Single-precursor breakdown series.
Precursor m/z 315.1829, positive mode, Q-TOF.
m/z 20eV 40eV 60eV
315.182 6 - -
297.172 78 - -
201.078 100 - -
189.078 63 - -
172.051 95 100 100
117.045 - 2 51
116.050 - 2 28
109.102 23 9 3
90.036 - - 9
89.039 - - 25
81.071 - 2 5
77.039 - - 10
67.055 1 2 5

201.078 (C10H9N4O+) dominates at low energy and 172.051 (C9H6N3O+) at high energy.
Which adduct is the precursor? [M+H]+. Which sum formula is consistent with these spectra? C17H22N4O2. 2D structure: CC1(CNC(=O)c2cnn(-c3ccccc3)n2)CCCCC1O.
